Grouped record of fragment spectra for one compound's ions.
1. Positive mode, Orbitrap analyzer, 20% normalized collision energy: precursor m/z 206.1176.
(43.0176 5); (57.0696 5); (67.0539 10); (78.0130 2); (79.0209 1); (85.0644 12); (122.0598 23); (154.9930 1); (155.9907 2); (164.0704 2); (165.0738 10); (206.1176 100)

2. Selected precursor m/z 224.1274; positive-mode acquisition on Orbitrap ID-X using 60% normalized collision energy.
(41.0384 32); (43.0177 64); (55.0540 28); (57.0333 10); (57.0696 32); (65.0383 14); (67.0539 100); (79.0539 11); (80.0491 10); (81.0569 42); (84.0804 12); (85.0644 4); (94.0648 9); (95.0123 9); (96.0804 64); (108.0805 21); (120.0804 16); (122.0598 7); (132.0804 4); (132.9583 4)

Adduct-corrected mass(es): 223.1209 from 206.1176 as [M+H-H2O]+; 223.1201 from 224.1274 as [M+H]+.
1. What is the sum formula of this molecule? C12H17NO3
2. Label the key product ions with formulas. from the [M+H]+ precursor, 96.0804 C6H10N+; 81.0569 C5H7N+; 67.0539 C5H7+; 43.0177 C2H3O+; 41.0384 C3H5+
3. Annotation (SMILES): Cc1cc(C(=O)O)c(C)n1C1CCCOC1
